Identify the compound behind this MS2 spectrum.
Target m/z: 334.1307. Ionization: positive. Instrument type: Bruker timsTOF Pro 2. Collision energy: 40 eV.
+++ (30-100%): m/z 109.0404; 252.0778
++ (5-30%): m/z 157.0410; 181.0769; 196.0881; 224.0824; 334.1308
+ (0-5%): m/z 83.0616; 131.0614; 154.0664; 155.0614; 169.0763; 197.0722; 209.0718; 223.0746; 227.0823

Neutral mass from [M+H]+: 334.1307 - 1.0073 = 333.1234 Da.
Mass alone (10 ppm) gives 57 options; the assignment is C18H15N5O2, error +2.5 ppm, RDBE 14.
Reading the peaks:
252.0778 C14H10N3O2+, loss of C4H6N2
224.0824 C13H10N3O+, loss of C5H6N2O
196.0881 C12H10N3+, loss of C6H6N2O2
181.0769 C12H9N2+, loss of C6H7N3O2
109.0404 C5H5N2O+, loss of C13H11N3O
The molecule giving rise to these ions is Cn1nccc1C(=O)Nc1cc(-c2ccoc2)nn1-c1ccccc1 (C18H15N5O2).
